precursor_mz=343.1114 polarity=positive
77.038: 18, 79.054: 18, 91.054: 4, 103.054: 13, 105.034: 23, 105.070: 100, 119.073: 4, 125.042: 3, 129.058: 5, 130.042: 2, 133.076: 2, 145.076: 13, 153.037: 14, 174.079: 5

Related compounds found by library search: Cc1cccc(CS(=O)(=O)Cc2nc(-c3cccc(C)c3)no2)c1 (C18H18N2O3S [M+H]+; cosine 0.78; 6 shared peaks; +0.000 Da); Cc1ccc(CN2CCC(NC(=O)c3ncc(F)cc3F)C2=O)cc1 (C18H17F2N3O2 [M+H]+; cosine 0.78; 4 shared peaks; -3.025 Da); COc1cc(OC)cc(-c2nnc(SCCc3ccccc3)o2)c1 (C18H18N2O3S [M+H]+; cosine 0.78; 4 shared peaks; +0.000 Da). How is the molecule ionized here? [M+H]+. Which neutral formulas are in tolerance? C18H18N2O3S (+0.9 ppm), C14H21ClF2O5 (-1.3 ppm), C7H18ClF3N6O4 (+3.2 ppm), C15H28Cl2S2 (+9.3 ppm); 87 CHNOPSFCl formulas within 10 ppm. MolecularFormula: C18H18N2O3S. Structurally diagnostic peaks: 77.038 = phenyl. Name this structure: 3,4-dimethyl-N-(3-methyl-5-phenyl-1,2-oxazol-4-yl)benzene-1-sulfonamide. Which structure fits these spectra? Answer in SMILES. Cc1ccc(S(=O)(=O)Nc2c(C)noc2-c2ccccc2)cc1C. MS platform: Bruker timsTOF Pro 2. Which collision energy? 40 eV. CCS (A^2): 175.4.
